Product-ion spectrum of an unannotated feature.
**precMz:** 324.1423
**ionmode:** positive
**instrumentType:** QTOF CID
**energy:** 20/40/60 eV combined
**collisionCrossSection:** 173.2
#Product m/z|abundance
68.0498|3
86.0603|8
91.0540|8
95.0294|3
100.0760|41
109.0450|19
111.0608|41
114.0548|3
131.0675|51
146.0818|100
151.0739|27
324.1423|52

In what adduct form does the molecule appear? [M+H]+. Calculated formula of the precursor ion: C14H21F3NO4+. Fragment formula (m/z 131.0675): C7H9F2+. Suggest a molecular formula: C14H20F3NO4. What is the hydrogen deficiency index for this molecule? 4. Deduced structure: FC(F)(F)C1CCCC(C(=O)N2CCC(OC)(C(=O)O)C2)C1.
